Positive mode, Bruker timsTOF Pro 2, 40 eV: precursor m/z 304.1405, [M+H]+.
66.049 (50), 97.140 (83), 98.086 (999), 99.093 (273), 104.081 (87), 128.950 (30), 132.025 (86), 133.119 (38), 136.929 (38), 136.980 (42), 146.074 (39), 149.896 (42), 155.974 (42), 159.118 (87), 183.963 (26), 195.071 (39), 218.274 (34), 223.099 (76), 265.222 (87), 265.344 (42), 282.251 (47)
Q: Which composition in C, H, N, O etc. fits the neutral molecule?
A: C14H17N5O3
Q: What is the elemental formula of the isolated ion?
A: C14H18N5O3+
Q: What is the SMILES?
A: Cc1noc(C2CN(C(=O)c3ccc(O)nc3)CCN2C)n1
